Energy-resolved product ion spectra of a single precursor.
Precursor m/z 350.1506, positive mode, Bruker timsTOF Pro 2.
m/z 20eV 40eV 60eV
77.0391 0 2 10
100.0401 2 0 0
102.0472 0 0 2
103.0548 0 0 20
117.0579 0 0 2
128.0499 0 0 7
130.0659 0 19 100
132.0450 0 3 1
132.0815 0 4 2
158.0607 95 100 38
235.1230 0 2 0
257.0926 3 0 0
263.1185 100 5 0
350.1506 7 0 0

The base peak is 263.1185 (C17H15N2O+) when the collision energy is low and 130.0659 (C9H8N+) when it is high.
Q: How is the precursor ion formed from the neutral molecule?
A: [M+H]+
Q: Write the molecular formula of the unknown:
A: C20H19N3O3
Q: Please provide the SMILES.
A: c12ccn(C)c1cccc2C(=O)Nc1ccc(CN2CCOC2=O)cc1
